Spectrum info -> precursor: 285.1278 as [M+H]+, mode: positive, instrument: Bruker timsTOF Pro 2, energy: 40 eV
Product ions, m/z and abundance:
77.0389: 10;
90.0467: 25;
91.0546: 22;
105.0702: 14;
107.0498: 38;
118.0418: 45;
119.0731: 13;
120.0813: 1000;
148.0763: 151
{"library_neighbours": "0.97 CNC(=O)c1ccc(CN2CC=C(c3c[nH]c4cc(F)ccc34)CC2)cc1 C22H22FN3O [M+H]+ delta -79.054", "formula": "C13H20N2O3S", "diagnostic_ions": "91.0546 = benzyl/tropylium", "rdbe": "5", "groups": "amide; sulfone; tertiary amine; benzene ring", "smiles": "CNC(=O)c1ccc(CN(C)CCS(C)(=O)=O)cc1"}
